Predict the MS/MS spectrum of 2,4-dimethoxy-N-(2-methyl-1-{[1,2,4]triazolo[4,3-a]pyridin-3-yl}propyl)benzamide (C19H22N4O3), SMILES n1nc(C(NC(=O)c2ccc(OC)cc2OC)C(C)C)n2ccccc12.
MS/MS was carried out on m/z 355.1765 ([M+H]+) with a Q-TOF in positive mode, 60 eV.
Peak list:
abundant, 30-100%: 165.055
less abundant, 5-30%: 77.039 93.045 107.013 107.050 109.065 120.056 122.037 135.045 150.031
low abundance, 0-5%: 79.055 92.026 94.042 137.060
CCS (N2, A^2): 188.2
